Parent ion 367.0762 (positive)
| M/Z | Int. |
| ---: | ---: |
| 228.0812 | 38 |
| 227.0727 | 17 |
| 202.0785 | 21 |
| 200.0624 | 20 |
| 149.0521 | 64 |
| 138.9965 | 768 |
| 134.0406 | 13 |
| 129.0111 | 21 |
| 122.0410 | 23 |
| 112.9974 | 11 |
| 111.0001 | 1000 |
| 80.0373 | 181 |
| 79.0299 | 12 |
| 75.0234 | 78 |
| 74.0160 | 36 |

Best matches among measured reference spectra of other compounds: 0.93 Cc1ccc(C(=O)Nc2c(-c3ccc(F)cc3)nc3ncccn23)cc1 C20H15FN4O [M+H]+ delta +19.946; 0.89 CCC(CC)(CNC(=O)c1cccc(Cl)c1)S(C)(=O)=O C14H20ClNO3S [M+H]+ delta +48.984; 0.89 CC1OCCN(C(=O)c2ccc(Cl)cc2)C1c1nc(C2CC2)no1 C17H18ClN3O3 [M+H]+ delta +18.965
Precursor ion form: [M+H]+
What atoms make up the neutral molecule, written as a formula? C19H12ClFN4O
Exercise: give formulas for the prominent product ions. 111.0001 C6H4Cl+, 75.0234 C6H3+
Write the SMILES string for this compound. O=C(Nc1c(-c2ccc(F)cc2)nc2ncccn12)c1ccc(Cl)cc1
MS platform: Bruker timsTOF Pro 2
Collision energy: 60 eV
Collision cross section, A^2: 186.6
